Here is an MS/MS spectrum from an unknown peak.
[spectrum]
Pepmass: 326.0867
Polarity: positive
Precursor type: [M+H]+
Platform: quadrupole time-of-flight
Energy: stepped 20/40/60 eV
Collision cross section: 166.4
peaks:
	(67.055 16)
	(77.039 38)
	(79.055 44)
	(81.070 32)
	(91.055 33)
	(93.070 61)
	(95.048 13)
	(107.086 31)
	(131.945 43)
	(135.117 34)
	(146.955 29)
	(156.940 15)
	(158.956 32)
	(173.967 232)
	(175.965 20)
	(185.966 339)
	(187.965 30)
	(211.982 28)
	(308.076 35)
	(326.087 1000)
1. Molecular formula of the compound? C14H20BrN3O
2. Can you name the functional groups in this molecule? alcohol; aniline nitrogen; pyrrolidine; pyrimidine; aryl bromide
3. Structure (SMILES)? OC1CCCCC1C1CCCN1c1ncncc1Br
